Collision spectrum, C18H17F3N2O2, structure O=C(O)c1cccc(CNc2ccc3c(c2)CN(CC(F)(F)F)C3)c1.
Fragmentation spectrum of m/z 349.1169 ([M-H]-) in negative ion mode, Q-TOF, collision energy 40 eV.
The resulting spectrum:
high (above 30% of base peak) | 215.0802 [C10H10F3N2-]
mid (5-30%) | 130.0532 [C8H6N2-],140.0498 [C10H6N-],154.0544,160.0567 [C10H7FN-],167.0607,180.0642,187.0671 [C11H8FN2-],218.0963 [C16H12N-],243.0926 [C17H11N2-],245.1088 [C17H13N2-],265.1141 [C17H14FN2-]
CCS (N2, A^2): 183.3
